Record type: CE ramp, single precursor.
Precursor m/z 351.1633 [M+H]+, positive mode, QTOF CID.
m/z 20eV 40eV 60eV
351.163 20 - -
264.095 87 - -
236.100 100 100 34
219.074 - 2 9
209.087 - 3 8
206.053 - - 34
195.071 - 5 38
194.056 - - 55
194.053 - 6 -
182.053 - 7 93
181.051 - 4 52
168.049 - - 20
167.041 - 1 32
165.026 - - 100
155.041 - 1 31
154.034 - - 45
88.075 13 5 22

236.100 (C12H12F2N3+) is most intense at low collision energy but is overtaken by 165.026 (C8H3F2N2+) at high collision energy.
Which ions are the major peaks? 264.095 C13H12F2N3O+, 236.100 C12H12F2N3+, 206.053 C10H6F2N3+, 182.053 C8H6F2N3+, 167.041 C8H5F2N2+, 165.026 C8H3F2N2+, 88.075 C4H10NO+
Formula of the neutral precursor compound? C17H20F2N4O2
Any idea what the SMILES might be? CC(C)C(Nc1cnc2cc(F)c(F)cc2n1)C(=O)N1CCOCC1
